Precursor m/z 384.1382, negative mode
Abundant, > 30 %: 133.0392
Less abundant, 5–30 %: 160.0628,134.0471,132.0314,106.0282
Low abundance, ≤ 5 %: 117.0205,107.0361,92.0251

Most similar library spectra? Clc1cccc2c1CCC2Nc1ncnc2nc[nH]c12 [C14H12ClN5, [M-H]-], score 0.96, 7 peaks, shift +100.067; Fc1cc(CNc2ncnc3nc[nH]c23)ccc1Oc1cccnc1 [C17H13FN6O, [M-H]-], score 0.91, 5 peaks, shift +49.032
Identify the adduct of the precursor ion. [M-H]-
Candidate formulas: C19H25ClFNO4 (-0.4 ppm), C21H16FN7 (+0.9 ppm), C13H17F6N7 (+1.3 ppm), C20H23N3O3S (-1.4 ppm), C11H23N5O10 (+2.6 ppm); 54 CHNOPSFCl formulas within 5 ppm
Provide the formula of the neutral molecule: C21H16FN7
Structure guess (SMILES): CC(Nc1ncnc2nc[nH]c12)c1cc2ccc(F)cc2nc1-c1ccccn1
MS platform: Orbitrap ID-X
Which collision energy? 60% (normalized)
